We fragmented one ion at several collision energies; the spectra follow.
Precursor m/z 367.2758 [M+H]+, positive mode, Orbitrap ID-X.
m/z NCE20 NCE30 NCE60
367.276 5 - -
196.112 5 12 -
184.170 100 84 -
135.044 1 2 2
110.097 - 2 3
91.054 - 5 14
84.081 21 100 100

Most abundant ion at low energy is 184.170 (C11H22NO+); at high energy it is 84.081 (C5H10N+).
Label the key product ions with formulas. 196.112 C14H14N+, 184.170 C11H22NO+, 91.054 C7H7+, 84.081 C5H10N+. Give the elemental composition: C24H34N2O. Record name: bepridil. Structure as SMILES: CC(C)COCC(CN(Cc1ccccc1)c1ccccc1)N1CCCC1.
